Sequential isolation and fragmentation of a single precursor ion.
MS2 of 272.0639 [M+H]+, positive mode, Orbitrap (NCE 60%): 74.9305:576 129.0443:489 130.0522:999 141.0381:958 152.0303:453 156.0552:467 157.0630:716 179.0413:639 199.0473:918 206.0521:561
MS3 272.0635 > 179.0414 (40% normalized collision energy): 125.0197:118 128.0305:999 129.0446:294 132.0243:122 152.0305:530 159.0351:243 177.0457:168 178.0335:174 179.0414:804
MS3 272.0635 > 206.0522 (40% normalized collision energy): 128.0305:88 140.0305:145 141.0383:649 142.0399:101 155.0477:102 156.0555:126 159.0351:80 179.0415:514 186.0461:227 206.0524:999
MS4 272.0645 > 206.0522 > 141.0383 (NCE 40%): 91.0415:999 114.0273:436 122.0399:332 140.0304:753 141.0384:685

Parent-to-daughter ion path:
C11H9F3N3O2+ -(CH3FO2)-> C10H6F2N3+
- Candidate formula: C11H8F3N3O2
- Canonical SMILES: O=C(O)c1cc2nc(C3CC3)cc(C(F)(F)F)n2n1
